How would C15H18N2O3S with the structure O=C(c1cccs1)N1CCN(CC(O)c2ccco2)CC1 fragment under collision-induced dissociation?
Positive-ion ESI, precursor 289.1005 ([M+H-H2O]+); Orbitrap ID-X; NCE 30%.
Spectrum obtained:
110.9893 999
289.1005 312
178.1095 227
180.0473 118
246.0580 99
154.0314 85
207.0582 39
177.1023 27
261.1052 21
